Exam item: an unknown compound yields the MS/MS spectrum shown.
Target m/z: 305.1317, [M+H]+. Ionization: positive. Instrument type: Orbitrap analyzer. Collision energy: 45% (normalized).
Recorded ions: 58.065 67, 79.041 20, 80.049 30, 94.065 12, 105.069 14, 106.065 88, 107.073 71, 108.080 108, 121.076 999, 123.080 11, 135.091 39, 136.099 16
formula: C16H20N2O2S
smiles: Cc1ccc(C)c(S(=O)(=O)N(C)C(C)c2cccnc2)c1
